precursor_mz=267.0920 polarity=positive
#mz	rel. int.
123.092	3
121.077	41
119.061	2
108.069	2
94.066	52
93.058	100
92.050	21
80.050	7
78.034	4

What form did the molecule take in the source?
[M+H]+
Which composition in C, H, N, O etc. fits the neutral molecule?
C11H14N4O2S
Label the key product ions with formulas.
121.077 C7H9N2+, 94.066 C6H8N+, 93.058 C6H7N+
Q: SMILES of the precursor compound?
Cc1cccc(N(C)S(=O)(=O)c2cnc(C)[nH]2)n1
Which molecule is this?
N,2-dimethyl-N-(6-methylpyridin-2-yl)-1H-imidazole-5-sulfonamide
MS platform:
Bruker timsTOF Pro 2
Energy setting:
60 eV
Collision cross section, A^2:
153.8
